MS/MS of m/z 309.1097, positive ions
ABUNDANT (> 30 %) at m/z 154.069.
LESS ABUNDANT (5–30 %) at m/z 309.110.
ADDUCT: [M+H]+
CANDIDATE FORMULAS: C15H20N2OS2 (+2.3 ppm), C20H14F2O (+3.7 ppm), C7H16F4N6OS (-5.9 ppm); 54 CHNOPSFCl formulas within 10 ppm
FORMULA: C15H20N2OS2
SMILES: Cc1nc(C(C)(C)NC(=O)CCc2ccsc2)sc1C
INSTRUMENT: Bruker timsTOF Pro 2
COLLISION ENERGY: 20 eV
CCS: 165.8
